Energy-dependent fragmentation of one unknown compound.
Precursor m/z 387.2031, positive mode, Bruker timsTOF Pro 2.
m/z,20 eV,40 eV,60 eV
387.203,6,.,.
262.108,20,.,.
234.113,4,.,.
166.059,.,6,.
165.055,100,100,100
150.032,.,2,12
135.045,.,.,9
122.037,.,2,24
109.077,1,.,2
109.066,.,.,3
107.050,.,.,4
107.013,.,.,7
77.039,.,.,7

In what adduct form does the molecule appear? [M+H]+
Proposed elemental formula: C20H26N4O4
Proposed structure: O=C(NCc1cc(C)nn1C)C1CCCN1C(=O)c1ccc(OC)cc1OC
Name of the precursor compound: 1-(2,4-dimethoxybenzoyl)-N-[(1,3-dimethyl-1H-pyrazol-5-yl)methyl]pyrrolidine-2-carboxamide
